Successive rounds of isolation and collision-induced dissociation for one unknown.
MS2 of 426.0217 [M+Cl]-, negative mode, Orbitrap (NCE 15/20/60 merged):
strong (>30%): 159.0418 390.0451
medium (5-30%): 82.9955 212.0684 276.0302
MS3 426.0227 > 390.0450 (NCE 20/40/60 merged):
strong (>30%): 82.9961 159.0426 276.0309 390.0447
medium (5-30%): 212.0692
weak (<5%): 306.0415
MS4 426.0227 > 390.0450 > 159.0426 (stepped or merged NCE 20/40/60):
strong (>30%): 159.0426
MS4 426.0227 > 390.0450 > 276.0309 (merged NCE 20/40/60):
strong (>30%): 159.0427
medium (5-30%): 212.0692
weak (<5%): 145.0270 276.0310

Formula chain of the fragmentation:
C16H16ClF3NO3S2- -(ClH)-> C16H15F3NO3S2- -(C5H6OS)-> C11H9F3NO2S-
- Empirical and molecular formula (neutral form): C16H16F3NO3S2
- Canonical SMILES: O=S(=O)(NC1(c2cccs2)CCOCC1)c1ccc(C(F)(F)F)cc1
